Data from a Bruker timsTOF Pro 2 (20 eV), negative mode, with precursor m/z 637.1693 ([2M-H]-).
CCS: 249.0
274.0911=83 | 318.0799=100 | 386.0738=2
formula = C16H17NO4S
smiles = O=C(COC1CCCC1)Nc1ccc2sc(C(=O)O)cc2c1
